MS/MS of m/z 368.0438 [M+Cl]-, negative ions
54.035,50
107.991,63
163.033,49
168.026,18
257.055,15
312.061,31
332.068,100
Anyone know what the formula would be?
C16H13F2N3OS
Propose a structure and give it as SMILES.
O=C(NCc1ccc(F)cc1F)c1cc(-c2cccs2)nn1C
Instrument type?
Orbitrap ID-X, MSn scans merged into one pseudo-MS2
Collision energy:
NCE 15/20/40/60 merged
